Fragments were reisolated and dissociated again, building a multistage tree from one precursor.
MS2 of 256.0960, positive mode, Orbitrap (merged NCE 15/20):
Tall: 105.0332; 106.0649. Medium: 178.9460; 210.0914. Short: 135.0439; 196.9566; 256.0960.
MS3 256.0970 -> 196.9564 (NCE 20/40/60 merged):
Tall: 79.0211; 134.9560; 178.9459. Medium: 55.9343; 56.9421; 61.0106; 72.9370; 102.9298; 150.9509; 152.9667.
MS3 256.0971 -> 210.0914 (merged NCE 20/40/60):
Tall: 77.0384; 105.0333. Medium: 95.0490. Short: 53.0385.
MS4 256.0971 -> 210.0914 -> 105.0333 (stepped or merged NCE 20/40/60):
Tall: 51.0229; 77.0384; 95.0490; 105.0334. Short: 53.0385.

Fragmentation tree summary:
C15H14NO3+ -(CH2O2)-> C14H12NO+ -(C7H7N)-> C7H5O+
ADDUCT: [M+H]+
FORMULA: C15H13NO3
SMILES: O=C(NC(C(=O)O)c1ccccc1)c1ccccc1
